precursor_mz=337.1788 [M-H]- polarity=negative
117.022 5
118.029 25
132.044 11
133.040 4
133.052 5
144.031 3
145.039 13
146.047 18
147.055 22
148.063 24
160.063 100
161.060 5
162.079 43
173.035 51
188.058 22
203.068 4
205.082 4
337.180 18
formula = C18H22N6O
smiles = CCC(CNC(=O)CN(C)c1ncnc2nc[nH]c12)c1ccccc1
instrument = Bruker timsTOF Pro 2
collision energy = 40 eV
ccs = 176.7
